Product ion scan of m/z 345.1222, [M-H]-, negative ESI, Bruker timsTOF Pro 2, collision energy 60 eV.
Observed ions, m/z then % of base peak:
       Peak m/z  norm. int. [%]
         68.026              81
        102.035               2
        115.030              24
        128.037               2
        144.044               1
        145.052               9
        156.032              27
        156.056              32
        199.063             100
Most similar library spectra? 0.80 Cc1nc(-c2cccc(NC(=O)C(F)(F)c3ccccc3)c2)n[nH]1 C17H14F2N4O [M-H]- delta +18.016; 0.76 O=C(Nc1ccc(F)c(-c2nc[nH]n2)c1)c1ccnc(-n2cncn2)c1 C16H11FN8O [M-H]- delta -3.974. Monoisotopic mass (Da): 346.1291. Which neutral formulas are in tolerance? C17H14N8O (+1.2 ppm), C17H22N4S2 (+2.6 ppm), C13H27FO5S2 (+3.1 ppm), C15H24FN2O2PS (+4.2 ppm); 78 CHNOPSFCl formulas within 10 ppm. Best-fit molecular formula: C17H14N8O. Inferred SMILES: n1ccc(C(=O)Nc2cccc(-c3n[nH]c(C)n3)c2)cc1-n1cncn1.
